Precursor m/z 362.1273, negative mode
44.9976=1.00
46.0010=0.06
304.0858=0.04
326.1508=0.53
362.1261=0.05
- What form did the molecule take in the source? [M+Cl]-
- Neutral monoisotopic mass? 327.1583
- Which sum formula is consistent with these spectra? C18H21N3O3
- Which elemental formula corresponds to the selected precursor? C18H21ClN3O3-
- Top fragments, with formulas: 326.1508 C18H20N3O3-
- Structure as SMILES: O=C(Nc1ccccc1)c1ccc(=O)n(CCN2CCOCC2)c1
- Compound: 1-[2-(MORPHOLIN-4-YL)ETHYL]-6-OXO-N-PHENYL-1,6-DIHYDROPYRIDINE-3-CARBOXAMIDE
- Which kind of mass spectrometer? Orbitrap ID-X
- CE: NCE 20%
